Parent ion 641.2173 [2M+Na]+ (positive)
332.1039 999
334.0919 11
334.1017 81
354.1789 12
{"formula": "C14H19N3O3S", "fragments": "332.1039 C14H19N3NaO3S+", "instrument": "Bruker timsTOF Pro 2", "collision_energy": "stepped 20/40/60 eV", "ccs": "247.6"}
